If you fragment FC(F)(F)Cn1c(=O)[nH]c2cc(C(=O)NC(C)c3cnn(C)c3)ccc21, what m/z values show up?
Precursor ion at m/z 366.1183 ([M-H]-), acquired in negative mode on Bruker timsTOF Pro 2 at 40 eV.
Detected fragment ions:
298.1109 / 1.00 "C15H13FN5O-"
127.0300 / 0.23 "C8H3N2-"
268.1213 / 0.22
346.1141 / 0.20 "C16H14F2N5O2-"
278.1051 / 0.05 "C15H12N5O-"
326.1070 / 0.05 "C16H13FN5O2-"
Ion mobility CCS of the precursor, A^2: 190.7
